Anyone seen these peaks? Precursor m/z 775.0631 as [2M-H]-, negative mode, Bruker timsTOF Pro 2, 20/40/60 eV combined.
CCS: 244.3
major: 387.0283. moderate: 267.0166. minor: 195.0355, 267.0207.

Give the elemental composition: C15H14F2N2O4S2
Double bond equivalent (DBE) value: 9
Q: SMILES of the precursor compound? O=S(=O)(Nc1c(F)cccc1F)c1cccc(S(=O)(=O)NC2CC2)c1
